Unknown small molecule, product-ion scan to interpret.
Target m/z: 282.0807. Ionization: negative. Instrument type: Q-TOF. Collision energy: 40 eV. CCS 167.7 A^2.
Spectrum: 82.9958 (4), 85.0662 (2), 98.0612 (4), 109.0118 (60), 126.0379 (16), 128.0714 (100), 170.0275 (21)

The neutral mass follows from [M-H]- as 282.0807 + 1.0073 = 283.0880 Da.
28 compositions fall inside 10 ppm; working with C13H17NO4S (+0.5 ppm; RDBE 6).
Major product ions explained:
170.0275 C7H8NO2S-, loss of C6H8O2
128.0714 C6H10NO2-, loss of C7H6O2S
126.0379 C6H8NS-, loss of C7H8O4
109.0118 C6H5S-, loss of C7H11NO4
98.0612 C5H8NO-, loss of C8H8O3S
82.9958 C4H3S-, loss of C9H13NO4
Taken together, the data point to 3-[2-(oxolan-2-yl)acetamido]-3-(thiophen-2-yl)propanoic acid (C13H17NO4S; O=C(O)CC(NC(=O)CC1CCCO1)c1cccs1).
